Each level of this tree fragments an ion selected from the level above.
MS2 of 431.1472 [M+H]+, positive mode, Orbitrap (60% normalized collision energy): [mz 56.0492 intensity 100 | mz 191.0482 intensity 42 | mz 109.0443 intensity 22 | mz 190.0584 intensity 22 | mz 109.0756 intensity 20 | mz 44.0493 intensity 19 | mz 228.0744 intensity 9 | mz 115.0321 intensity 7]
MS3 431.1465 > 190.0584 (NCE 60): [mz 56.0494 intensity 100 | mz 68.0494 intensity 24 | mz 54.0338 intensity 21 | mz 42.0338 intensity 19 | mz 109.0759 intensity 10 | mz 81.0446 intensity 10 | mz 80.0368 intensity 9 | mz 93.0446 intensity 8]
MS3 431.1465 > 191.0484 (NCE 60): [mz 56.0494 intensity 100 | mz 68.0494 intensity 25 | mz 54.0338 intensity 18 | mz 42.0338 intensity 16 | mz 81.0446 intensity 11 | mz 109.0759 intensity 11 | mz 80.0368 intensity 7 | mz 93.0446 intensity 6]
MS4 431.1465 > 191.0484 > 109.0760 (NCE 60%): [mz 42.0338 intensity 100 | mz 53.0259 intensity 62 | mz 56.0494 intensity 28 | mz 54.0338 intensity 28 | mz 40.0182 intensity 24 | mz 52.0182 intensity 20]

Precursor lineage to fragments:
C17H22F3N6O2S+ -(C10H15N3O2S)-> C7H7F3N3+
formula	C17H21F3N6O2S
smiles	CCn1cc(S(=O)(=O)N2CC3CN(c4nccc(C(F)(F)F)n4)CC3C2)nc1C
